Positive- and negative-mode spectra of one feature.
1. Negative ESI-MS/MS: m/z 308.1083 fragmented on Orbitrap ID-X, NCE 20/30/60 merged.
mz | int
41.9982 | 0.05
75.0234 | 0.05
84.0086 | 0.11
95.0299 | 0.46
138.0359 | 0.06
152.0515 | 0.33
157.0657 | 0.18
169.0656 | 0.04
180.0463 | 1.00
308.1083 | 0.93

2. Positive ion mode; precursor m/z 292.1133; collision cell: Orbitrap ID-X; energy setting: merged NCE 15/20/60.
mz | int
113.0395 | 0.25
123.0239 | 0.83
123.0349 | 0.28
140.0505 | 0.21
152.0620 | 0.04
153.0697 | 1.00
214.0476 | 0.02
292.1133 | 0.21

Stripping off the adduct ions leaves 309.1156 from 308.1083 as [M-H]-, 309.1166 from 292.1133 as [M+H-H2O]+.
Formula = C19H16FNO2
Fragments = from the [M-H]- precursor, 180.0463 C9H7FNO2-, 157.0657 C11H9O-, 152.0515 C8H7FNO-, 95.0299 C6H4F-, 84.0086 C3H2NO2-
Smiles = O=C(NCC(O)c1cccc2ccccc12)c1cccc(F)c1
